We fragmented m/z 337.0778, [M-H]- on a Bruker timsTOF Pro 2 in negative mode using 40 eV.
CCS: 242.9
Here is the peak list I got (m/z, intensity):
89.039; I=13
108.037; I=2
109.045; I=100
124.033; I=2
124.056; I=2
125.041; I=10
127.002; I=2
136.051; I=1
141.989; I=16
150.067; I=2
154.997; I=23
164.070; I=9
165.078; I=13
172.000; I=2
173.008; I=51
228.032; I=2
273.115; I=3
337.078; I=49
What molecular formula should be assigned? C14H15FN4O3S
Q: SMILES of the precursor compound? Cc1c(F)cccc1S(=O)(=O)Nc1cc2n(n1)CCN(C)C2=O
